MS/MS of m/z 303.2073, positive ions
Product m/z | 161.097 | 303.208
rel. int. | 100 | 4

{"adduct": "[M+H]+", "neutral_mass": "302.1994", "formula": "C18H26N2O2", "rdbe": "7", "groups": "amide; tertiary amine; benzene ring; piperidine", "smiles": "CC(=O)NC1CCN(Cc2ccc3c(c2)CC(C)(C)O3)CC1", "instrument": "Bruker timsTOF Pro 2", "collision_energy": "20 eV", "ccs": "178.4"}
